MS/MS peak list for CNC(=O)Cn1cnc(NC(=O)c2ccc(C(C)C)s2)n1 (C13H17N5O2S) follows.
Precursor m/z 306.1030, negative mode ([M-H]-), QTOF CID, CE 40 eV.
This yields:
strong (>30%): 109.0164 [C3HN4O-] 125.0437 [C7H9S-] 178.0206 193.0446
medium (5-30%): 177.0123
weak (<5%): 123.0324 [C4H3N4O-] 180.0513 [C6H6N5O2-] 235.0653 [C10H11N4OS-]
CCS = 178.2
